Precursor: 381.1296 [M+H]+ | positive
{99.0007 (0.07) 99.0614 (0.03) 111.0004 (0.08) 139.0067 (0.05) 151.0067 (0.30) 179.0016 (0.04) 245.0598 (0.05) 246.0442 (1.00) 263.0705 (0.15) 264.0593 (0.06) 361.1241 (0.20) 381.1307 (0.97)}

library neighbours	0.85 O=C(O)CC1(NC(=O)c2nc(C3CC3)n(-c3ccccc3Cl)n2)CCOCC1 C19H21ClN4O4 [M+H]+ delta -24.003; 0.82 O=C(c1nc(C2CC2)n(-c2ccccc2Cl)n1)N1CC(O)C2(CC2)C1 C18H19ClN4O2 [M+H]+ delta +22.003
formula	C18H19ClF2N4O
neutral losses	FH (hydrogen fluoride) to 361.1241
smiles	O=C(NC1CCC(F)(F)CC1)c1nc(C2CC2)n(-c2ccccc2Cl)n1
instrument	Bruker timsTOF Pro 2
collision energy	stepped 20/40/60 eV
ccs	195.3
